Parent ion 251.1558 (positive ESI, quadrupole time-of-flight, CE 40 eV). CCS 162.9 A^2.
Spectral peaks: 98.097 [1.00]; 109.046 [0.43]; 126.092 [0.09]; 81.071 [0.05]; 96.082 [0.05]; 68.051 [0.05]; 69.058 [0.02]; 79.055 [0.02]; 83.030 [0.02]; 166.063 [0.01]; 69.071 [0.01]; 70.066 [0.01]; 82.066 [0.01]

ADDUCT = [M+H]+
NEUTRAL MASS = 250.1481
FORMULA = C14H19FN2O
PRECURSOR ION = C14H20FN2O+
FRAGMENTS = 126.092 C7H12NO+; 109.046 C7H6F+; 98.097 C6H12N+; 96.082 C6H10N+; 81.071 C6H9+; 68.051 C4H6N+
DIAGNOSTIC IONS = 109.046 = fluorobenzyl
NAME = 3-ethyl-N-[(4-fluorophenyl)methyl]pyrrolidine-3-carboxamide
SMILES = CCC1(C(=O)NCc2ccc(F)cc2)CCNC1
